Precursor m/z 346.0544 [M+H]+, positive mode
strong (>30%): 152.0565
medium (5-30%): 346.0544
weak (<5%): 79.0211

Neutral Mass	345.0474
Formula	C10H12N5O7P
Fragments	152.0565 C5H6N5O+
Smiles	NC1=NC(=O)C2N=CN(C3OC4COP(=O)(O)OC4C3O)C2=N1
Instrument	Orbitrap ID-X
Collision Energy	NCE 20
